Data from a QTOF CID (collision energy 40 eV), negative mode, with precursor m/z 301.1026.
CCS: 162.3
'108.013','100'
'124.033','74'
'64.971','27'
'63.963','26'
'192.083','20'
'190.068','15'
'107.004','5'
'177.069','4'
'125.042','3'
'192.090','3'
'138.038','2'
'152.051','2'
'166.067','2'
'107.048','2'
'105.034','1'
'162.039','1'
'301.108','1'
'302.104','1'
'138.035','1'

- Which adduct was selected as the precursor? [M-H]-
- Empirical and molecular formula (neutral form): C13H19FN2O3S
- Write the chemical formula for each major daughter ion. 192.083 C11H11FNO-; 124.033 C7H5FO-; 108.013 C2H6NO2S-; 64.971 HO2S-; 63.963 O2S-
- Functional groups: phenol; tertiary amine; sulfonamide; benzene ring; pyrrolidine; aryl fluoride
- Canonical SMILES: Fc1cc(O)cc(CN2CCC(S(=O)(=O)NCC)C2)c1
